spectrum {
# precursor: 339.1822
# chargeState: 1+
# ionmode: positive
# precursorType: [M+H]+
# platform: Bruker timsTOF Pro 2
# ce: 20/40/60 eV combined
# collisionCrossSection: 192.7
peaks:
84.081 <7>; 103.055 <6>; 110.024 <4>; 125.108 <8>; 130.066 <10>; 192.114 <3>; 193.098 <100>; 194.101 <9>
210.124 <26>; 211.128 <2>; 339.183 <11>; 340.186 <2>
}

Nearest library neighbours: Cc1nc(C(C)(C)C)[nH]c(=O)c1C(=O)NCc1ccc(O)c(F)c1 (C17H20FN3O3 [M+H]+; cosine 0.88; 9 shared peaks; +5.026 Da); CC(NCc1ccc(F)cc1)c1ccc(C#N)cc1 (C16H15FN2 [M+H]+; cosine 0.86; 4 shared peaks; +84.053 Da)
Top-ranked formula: C19H22N4O2
Annotated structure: Cc1nc(C(C)(C)C)[nH]c(=O)c1C(=O)NC(C)c1cccc(C#N)c1
